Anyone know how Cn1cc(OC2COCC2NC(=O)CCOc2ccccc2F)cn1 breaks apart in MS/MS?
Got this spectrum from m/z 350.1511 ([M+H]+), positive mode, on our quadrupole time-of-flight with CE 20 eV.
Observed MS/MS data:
high [above 30% of base peak]: 184.1088,350.1509 [C17H21FN3O4+] | mid [5-30%]: 167.0512 [C9H8FO2+],167.0823,238.1192,332.1415 [C17H19FN3O3+] | low [below 5%]: 149.0717,166.0980 [C8H12N3O+]
